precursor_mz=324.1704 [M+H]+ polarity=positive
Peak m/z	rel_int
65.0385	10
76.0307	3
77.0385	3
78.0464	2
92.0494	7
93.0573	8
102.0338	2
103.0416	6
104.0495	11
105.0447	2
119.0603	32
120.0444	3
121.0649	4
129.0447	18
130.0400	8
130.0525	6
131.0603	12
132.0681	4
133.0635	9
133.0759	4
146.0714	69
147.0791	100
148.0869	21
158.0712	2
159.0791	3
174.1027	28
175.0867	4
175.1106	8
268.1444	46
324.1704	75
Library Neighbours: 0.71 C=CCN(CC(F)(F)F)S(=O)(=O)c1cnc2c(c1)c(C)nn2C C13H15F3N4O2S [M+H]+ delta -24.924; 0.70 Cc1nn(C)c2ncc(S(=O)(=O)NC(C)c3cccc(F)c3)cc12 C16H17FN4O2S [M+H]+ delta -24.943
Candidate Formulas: C19H21N3O2 (-0.8 ppm), C10H23FN7O2P (-1.1 ppm), C11H23ClFN7O (-1.7 ppm), C16H22FN3O3 (-4.3 ppm); 14 CHNOPSFCl formulas within 5 ppm
Formula: C19H21N3O2
Precursor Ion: C19H22N3O2+
Diagnostic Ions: 77.0385 = phenyl
Smiles: C(=O)(CC)N=c1n(C)c2ccccc2n1CCOc1ccccc1
Instrument: Orbitrap ID-X, MSn scans merged into one pseudo-MS2
Collision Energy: NCE 20/40/45/60 merged
